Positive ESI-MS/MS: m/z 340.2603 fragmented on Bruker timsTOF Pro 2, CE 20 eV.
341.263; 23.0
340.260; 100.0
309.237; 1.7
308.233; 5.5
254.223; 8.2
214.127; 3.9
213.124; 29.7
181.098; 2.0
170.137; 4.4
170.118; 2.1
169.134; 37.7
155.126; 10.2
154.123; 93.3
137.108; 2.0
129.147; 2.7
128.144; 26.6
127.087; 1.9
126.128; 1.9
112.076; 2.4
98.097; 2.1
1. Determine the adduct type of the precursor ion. [M+H]+
2. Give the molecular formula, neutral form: C18H33N3O3
3. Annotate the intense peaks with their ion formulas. 213.124 C10H17N2O3+, 169.134 C9H17N2O+, 154.123 C9H16NO+
4. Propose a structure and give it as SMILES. COCCC(=O)N1CCC(NC(=O)N2CCC(C)CC(C)C2)CC1
